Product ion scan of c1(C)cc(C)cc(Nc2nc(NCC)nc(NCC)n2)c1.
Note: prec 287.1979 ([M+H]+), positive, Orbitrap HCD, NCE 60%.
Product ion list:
| m/z | rel. int. |
|---|---|
| 43.0289 | 10 |
| 68.0240 | 30 |
| 71.0600 | 18 |
| 96.0552 | 29 |
| 105.0695 | 18 |
| 113.0818 | 18 |
| 123.0800 | 10 |
| 124.0865 | 11 |
| 141.1131 | 7 |
| 147.0913 | 30 |
| 172.0866 | 100 |
| 200.1179 | 11 |
